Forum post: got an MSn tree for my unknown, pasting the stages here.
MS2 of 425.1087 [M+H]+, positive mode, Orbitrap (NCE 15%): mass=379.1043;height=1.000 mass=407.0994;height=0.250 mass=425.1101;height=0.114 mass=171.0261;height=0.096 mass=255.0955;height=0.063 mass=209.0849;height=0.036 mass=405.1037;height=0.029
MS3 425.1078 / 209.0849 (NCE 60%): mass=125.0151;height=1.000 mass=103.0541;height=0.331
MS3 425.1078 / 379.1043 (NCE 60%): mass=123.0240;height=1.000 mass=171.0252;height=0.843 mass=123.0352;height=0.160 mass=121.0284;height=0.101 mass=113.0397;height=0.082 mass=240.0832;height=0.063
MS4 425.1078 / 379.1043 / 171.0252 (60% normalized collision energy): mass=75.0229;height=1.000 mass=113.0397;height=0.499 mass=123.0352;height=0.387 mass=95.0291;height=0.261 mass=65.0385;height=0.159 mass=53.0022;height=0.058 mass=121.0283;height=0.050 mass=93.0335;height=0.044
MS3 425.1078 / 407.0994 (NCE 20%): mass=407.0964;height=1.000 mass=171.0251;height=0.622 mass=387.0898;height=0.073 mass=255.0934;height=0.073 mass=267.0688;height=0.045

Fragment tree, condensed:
C20H20ClF2N2O4+, minus CH2O2 gives C19H18ClF2N2O2+, minus C11H13ClN2 gives C8H5F2O2+
C20H20ClF2N2O4+, minus H2O gives C20H18ClF2N2O3+
{"formula": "C20H19ClF2N2O4", "smiles": "O=C(c1ccccc1OC(F)F)N1CCN(C(=O)C(O)c2ccccc2Cl)CC1"}
